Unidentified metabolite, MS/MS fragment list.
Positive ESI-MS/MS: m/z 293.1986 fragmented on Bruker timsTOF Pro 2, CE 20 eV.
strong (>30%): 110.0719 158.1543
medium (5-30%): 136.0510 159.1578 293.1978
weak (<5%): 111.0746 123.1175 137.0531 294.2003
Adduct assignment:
[M+H]+
Formula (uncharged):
C15H24N4O2
Best-matching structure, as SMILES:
Cc1nnccc1NC(=O)NCCC1CCC(C)(C)CO1
What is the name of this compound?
1-[2-(5,5-dimethyloxan-2-yl)ethyl]-3-(3-methylpyridazin-4-yl)urea
